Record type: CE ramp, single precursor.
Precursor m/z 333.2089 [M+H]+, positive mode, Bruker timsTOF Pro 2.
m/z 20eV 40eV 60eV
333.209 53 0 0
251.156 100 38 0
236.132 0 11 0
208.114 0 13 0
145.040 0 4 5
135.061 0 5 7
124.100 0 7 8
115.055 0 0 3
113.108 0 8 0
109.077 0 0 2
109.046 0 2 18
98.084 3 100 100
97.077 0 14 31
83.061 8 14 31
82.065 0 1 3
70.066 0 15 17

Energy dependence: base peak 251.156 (C14H20FN2O+) at low CE -> 98.084 (C5H10N2+) at high CE.
Question: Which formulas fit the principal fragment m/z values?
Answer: 251.156 C14H20FN2O+, 236.132 C13H17FN2O+, 208.114 C12H15FNO+, 109.046 C7H6F+, 98.084 C5H10N2+, 97.077 C5H9N2+, 83.061 C4H7N2+, 70.066 C4H8N+
Question: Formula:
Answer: C18H25FN4O
Question: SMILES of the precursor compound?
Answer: CN1CCN(CC(O)Cc2ccc(F)cc2)CC1c1nccn1C
